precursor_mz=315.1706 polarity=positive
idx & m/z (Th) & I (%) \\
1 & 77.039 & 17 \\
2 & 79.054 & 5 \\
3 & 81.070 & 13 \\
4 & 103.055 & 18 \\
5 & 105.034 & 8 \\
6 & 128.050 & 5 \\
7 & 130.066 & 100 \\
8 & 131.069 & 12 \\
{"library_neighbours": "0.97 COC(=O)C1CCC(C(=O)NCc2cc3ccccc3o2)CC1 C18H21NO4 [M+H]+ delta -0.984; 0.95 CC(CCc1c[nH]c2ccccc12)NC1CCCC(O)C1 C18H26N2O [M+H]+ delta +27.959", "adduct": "[M+H]+", "formula": "C18H22N2O3", "precursor_ion": "C18H23N2O3+", "diagnostic_ions": "77.039 = phenyl", "smiles": "O=C(CCn1ccc2ccccc21)NC1CCC(C(=O)O)CC1", "instrument": "Bruker timsTOF Pro 2", "collision_energy": "60 eV", "ccs": "183.4"}
